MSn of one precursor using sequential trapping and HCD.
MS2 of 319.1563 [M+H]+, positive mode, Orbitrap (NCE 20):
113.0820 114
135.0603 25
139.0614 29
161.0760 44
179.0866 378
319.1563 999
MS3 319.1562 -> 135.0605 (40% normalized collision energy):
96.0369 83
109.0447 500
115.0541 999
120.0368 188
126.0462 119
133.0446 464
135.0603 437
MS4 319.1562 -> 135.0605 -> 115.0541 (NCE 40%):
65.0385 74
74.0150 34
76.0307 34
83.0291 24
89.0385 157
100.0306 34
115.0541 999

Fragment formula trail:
C16H20FN4O2+ -(C7H12N4O2)-> C9H8F+ -(FH)-> C9H7+
Question: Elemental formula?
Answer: C16H19FN4O2
Question: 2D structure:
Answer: c1(C2(C(=O)Nc3nncn3CC)CCOCC2)cccc(F)c1
